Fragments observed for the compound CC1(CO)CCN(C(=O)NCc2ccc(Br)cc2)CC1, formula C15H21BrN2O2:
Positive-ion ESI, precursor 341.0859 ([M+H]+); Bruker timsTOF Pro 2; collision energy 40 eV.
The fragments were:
Low abundance (≤ 5 %): [95.0857	156.1029	84.0805]
Less abundant (5–30 %): [168.9650	70.0651	83.0854]
Abundant (> 30 %): [130.1231	112.1119]
